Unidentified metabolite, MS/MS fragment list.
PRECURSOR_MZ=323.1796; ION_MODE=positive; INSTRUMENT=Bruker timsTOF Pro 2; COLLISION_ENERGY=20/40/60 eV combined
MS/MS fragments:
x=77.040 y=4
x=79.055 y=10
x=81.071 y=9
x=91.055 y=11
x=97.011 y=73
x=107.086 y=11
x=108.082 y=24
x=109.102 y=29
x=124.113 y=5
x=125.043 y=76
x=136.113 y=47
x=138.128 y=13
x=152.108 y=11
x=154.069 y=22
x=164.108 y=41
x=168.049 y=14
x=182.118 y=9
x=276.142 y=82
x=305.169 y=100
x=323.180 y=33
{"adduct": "[M+H]+", "neutral_mass": "322.1715", "precursor_ion": "C17H27N2O2S+", "fragments": "305.169 C17H25N2OS+, 276.142 C16H22NOS+, 136.113 C9H14N+, 125.043 C7H9S+, 97.011 C5H5S+", "neutral_losses": "H2O (water) to 305.169", "formula": "C17H26N2O2S", "rdbe": "6", "groups": "amide, alcohol, secondary amine, piperidine, thiophene", "smiles": "CC(Cc1cccs1)NC(=O)C1(C2(O)CCNCC2)CCC1"}
